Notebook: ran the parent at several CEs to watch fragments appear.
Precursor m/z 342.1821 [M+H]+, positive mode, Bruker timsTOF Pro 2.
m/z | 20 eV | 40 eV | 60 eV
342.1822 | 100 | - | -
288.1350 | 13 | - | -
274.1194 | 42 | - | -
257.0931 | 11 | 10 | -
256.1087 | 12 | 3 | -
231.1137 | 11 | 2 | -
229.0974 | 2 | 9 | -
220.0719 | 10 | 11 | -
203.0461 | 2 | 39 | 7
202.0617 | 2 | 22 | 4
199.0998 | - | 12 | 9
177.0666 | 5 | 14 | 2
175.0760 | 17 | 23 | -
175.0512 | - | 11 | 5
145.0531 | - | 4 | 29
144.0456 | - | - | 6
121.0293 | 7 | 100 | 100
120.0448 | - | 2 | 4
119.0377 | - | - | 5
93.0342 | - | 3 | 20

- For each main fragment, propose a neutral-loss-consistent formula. 288.1350 C15H18N3O3+; 274.1194 C14H16N3O3+; 257.0931 C14H13N2O3+; 256.1087 C14H14N3O2+; 231.1137 C13H15N2O2+; 220.0719 C10H10N3O3+; 203.0461 C10H7N2O3+; 202.0617 C10H8N3O2+
- Elemental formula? C19H23N3O3
- Tentative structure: O=C(Cc1noc(-c2ccc(OCC3CC3)cc2)n1)NC1CCCC1
- Which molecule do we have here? N-cyclopentyl-2-{5-[4-(cyclopropylmethoxy)phenyl]-1,2,4-oxadiazol-3-yl}acetamide
